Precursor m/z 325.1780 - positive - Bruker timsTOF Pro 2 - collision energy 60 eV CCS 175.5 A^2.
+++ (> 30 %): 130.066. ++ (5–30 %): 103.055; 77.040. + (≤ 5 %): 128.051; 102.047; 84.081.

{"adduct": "[M+H]+", "formula": "C17H20N6O", "smiles": "NC(=O)c1ncn(C2CCCN(Cc3cccc4cc[nH]c34)C2)n1", "name": "1-{1-[(1H-indol-7-yl)methyl]piperidin-3-yl}-1H-1,2,4-triazole-3-carboxamide"}
